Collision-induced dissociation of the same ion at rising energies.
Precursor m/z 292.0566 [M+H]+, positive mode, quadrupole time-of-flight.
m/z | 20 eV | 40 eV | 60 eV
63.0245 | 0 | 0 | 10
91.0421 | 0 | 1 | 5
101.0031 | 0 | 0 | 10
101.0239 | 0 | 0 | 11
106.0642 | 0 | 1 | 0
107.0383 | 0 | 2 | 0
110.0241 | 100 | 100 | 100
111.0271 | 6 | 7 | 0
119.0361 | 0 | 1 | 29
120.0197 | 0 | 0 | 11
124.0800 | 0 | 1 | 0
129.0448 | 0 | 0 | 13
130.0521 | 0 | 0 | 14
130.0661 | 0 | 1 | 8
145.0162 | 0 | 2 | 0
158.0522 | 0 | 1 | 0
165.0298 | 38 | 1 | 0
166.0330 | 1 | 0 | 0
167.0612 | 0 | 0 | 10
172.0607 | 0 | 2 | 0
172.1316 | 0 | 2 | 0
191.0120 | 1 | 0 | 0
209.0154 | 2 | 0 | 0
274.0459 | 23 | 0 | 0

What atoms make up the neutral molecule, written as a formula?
C12H9N3O6
Structure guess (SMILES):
Cc1cc(C(=O)Nc2cc(C(=O)O)cc([N+](=O)[O-])c2)no1
